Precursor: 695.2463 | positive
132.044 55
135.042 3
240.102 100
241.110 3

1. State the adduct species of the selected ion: [2M+H]+
2. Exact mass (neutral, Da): 347.1191
3. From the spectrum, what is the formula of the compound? C18H21NO4S
4. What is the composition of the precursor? C36H43N2O8S2+
5. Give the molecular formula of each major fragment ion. 240.102 C15H14NO2+, 135.042 C8H7O2+, 132.044 C8H6NO+
6. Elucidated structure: COc1ccc(C(=O)Nc2cccc(CS(=O)(=O)C(C)C)c2)cc1
7. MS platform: Bruker timsTOF Pro 2
8. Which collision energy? 60 eV
9. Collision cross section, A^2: 249.6
